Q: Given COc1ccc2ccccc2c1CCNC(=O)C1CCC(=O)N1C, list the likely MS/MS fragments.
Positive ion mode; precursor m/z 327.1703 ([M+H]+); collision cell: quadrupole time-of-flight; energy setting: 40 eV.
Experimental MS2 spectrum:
strong (>30%): 98.0607 [C5H8NO+] 185.0966 [C13H13O+]
medium (5-30%): 170.0729 [C12H10O+] 155.0861 [C12H11+] 153.0703 [C12H9+] 154.0779 [C12H10+]
weak (<5%): 70.0656 [C4H8N+] 129.0697 [C10H9+] 169.0649 [C12H9O+]
CCS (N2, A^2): 178.0
